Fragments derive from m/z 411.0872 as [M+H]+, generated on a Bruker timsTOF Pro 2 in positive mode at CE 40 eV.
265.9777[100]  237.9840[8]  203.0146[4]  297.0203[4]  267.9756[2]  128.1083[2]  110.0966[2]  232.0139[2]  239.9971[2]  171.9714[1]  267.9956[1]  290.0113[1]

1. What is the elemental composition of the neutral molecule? C19H20Cl2N2O4
2. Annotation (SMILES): CN(CC1(O)CCOCC1)C(=O)c1ccc(Oc2cccc(Cl)c2Cl)nc1
